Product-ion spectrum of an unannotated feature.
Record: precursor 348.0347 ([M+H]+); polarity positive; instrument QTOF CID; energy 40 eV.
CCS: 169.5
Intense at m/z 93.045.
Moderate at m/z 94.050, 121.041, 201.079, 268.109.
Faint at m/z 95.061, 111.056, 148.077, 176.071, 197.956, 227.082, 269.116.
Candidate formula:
C15H14BrN3O2
Predicted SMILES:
Cc1cnc(C(=O)N2CC(C)Oc3ccc(Br)cc32)cn1
Exam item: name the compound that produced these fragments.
6-bromo-2-methyl-4-(5-methylpyrazine-2-carbonyl)-3,4-dihydro-2H-1,4-benzoxazine
